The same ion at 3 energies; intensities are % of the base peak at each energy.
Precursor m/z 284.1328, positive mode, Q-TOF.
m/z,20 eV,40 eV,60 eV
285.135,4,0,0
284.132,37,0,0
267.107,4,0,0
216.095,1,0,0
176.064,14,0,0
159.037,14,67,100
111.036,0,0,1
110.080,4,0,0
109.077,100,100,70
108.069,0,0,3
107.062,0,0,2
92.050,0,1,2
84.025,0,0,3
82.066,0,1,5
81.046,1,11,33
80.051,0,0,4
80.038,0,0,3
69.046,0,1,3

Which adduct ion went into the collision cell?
[M+H]+
Assigned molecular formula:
C12H15F2N5O
Give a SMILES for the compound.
CCC(NC(=O)c1cc(C(F)F)n(C)n1)c1ncc[nH]1
